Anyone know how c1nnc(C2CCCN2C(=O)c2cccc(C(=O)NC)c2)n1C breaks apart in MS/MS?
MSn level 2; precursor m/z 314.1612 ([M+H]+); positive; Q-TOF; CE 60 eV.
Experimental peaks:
75.024(13)  77.040(4)  79.055(3)  103.019(25)  106.066(100)  134.061(25)  162.056(25)
